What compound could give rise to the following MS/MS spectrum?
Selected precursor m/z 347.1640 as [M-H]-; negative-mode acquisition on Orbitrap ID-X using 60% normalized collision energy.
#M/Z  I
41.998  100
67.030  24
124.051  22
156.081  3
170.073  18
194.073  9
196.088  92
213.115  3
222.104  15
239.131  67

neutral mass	348.1710
precursor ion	C16H20FN6O2-
fragments	124.051 C5H6N3O-, 67.030 C3H3N2-, 41.998 CNO-
diagnostic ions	41.998 = cyanate
formula	C16H21FN6O2
rdbe	9
groups	amide; aniline nitrogen; piperazine; pyrazole; pyrimidine; aryl fluoride
smiles	CC(C)c1nc(N2CCN(C(=O)Cn3cccn3)CC2)[nH]c(=O)c1F
